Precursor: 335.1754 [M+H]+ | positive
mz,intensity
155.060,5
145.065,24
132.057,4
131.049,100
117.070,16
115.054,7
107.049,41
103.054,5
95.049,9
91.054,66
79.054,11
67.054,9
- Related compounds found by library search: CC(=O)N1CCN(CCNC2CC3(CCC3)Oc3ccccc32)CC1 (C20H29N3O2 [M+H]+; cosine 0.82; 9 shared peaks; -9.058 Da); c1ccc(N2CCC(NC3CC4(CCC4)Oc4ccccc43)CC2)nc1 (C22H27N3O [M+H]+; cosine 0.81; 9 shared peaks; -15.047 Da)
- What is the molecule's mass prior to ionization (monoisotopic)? 334.1681
- Candidate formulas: C21H22N2O2 (0.0 ppm), C12H24FN6O2P (-0.3 ppm), C8H21F3N8O3 (-2.2 ppm), C10H25ClF2N6O2 (-4.3 ppm), C19H27O3P (-5.0 ppm); 20 CHNOPSFCl formulas within 5 ppm
- Best-fit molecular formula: C21H22N2O2
- Formula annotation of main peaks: 145.065 C10H9O+, 131.049 C9H7O+, 117.070 C9H9+, 107.049 C7H7O+, 95.049 C6H7O+, 91.054 C7H7+, 79.054 C6H7+, 67.054 C5H7+
- Key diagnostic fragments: 91.054 = benzyl/tropylium
- Best-matching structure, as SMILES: N#Cc1ccc(OCCNC2CC3(CCC3)Oc3ccccc32)cc1
- Which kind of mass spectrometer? Orbitrap ID-X
- CE: NCE 60%
